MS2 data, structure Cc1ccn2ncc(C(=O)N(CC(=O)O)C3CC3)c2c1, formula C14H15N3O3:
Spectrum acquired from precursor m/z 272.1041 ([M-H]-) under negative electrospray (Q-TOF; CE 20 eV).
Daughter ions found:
114.056 24 C5H8NO2-
130.053 4 C8H6N2-
131.061 100 C8H7N2-
171.093 26
173.072 12 C10H9N2O-
188.083 9 C10H10N3O-
200.083 16 C11H10N3O-
228.114 63 C13H14N3O-
272.104 32 C14H14N3O3-
CCS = 186.6
